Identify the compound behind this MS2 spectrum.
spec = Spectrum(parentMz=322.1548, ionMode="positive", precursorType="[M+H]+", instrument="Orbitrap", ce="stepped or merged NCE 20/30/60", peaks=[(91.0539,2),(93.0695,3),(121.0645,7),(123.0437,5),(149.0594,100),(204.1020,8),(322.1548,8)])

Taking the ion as [M+H]+, the neutral mass is 322.1548 - 1.0073 = 321.1475 Da.
Within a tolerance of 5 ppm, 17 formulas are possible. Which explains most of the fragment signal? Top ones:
C9H17F2N9O2 +0.6 ppm, 100%
C19H19N3O2 -0.6 ppm, 100%
C16H20FN3O3 -4.2 ppm, 100%
Result: C19H19N3O2 (-0.6 ppm, RDBE 12). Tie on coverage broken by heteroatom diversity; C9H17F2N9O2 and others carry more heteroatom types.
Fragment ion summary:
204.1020 C12H14NO2+, loss of C7H6N2
149.0594 C9H9O2+, loss of C10H11N3
123.0437 C7H7O2+, loss of C12H13N3
121.0645 C8H9O+, loss of C11H11N3O
Compound: c1ccc2c(c1)ncn2C1CN(Cc2ccc3c(c2)OCCO3)C1; Formula: C19H19N3O2
